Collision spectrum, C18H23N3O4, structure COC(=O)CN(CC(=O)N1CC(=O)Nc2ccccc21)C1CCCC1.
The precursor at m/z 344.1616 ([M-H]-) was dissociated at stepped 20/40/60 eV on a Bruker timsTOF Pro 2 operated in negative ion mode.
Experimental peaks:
117.0461 ... 44, 133.0404 ... 5, 145.0420 ... 6, 146.0484 ... 5, 147.0566 ... 82
284.1410 ... 14, 312.1349 ... 6, 344.1623 ... 100
CCS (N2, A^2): 180.4
